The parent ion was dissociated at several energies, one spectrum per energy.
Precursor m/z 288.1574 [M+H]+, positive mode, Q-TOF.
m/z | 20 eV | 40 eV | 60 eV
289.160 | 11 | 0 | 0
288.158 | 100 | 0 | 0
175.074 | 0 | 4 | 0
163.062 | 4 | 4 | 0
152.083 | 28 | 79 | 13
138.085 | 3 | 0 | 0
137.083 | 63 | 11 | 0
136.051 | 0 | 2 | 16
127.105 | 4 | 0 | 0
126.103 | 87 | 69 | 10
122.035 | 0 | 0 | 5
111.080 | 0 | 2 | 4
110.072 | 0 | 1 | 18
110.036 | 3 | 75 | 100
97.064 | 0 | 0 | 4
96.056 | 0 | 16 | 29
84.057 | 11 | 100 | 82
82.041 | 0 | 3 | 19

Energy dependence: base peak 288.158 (C13H18N7O+) at low CE -> 110.036 (C4H4N3O+) at high CE.
Identify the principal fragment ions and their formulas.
152.083 C7H10N3O+; 137.083 C6H9N4+; 136.051 C6H6N3O+; 126.103 C6H12N3+; 110.072 C5H8N3+; 110.036 C4H4N3O+; 96.056 C4H6N3+; 84.057 C3H6N3+
Elemental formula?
C13H17N7O
2D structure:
CC(C)c1cc(NC(=O)Nc2ccn(CCC#N)n2)[nH]n1
